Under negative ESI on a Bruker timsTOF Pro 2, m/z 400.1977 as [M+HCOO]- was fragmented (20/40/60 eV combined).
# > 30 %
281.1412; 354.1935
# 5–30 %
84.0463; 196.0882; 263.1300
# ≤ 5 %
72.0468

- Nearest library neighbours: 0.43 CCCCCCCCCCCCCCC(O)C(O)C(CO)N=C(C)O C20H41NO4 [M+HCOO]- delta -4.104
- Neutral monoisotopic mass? 355.2008
- So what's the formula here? C19H25N5O2
- Precursor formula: C20H26N5O4-
- RDBE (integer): 10
- Inferred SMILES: CNC(=O)CC1(O)CCCN(c2nc(-c3ccncc3)nc(C)c2C)C1
- Compound: 2-{1-[5,6-dimethyl-2-(pyridin-4-yl)pyrimidin-4-yl]-3-hydroxypiperidin-3-yl}-N-methylacetamide
